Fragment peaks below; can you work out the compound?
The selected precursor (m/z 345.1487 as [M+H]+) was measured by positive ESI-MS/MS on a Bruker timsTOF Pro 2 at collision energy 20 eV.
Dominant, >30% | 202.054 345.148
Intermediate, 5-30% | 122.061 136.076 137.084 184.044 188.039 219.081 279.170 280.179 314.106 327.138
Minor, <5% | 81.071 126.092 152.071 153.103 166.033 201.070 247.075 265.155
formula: C15H24N2O5S
smiles: CNC(=O)C1CCS(=O)(=O)C12CN(C(=O)C1(O)CC(C)(C)C1)C2
